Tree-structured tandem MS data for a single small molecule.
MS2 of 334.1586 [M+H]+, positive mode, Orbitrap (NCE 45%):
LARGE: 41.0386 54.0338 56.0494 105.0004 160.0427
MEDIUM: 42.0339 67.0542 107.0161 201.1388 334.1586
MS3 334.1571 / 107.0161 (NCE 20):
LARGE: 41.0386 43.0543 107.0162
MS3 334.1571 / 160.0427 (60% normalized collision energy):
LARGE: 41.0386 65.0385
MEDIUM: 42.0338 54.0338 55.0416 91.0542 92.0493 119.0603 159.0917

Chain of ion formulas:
C17H24N3O2S+, minus C14H17N3 gives C3H7O2S+
C17H24N3O2S+, minus C11H14N2 gives C6H10NO2S+
Question: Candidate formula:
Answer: C17H23N3O2S
Question: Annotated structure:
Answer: CC(C)(C)c1nc2ccccc2n1C1CN(S(=O)(=O)C2CC2)C1
